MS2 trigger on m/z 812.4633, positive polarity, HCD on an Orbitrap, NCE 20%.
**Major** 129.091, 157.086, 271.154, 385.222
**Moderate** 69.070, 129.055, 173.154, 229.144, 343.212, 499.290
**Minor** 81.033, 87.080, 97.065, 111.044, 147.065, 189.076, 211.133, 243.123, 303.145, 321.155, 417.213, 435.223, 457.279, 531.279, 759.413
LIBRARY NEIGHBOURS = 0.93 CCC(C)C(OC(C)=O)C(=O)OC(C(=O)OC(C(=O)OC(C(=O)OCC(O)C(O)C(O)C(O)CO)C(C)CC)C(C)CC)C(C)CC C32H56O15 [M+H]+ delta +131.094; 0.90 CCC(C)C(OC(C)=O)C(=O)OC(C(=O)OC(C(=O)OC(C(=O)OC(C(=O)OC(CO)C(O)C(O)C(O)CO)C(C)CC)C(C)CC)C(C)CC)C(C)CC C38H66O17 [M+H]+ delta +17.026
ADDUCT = [M+NH4]+
FORMULA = C38H66O17
SMILES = CCC(C)C(OC(C)=O)C(=O)OC(C(=O)OC(C(=O)OC(C(=O)OC(C(=O)OCC(O)C(O)C(O)C(O)CO)C(C)CC)C(C)CC)C(C)CC)C(C)CC
